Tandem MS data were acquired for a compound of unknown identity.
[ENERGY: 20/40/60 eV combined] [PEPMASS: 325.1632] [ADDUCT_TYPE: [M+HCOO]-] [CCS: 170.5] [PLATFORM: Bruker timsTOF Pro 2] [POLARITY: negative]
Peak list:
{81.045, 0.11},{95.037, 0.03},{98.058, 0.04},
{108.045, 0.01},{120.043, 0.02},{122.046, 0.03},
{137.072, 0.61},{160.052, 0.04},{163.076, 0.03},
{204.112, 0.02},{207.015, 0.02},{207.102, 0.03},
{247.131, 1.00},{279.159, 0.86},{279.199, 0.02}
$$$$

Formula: C12H20N6O2
Smiles: COCC1(C(N)=O)CCCN1Cc1nnnn1C1CC1
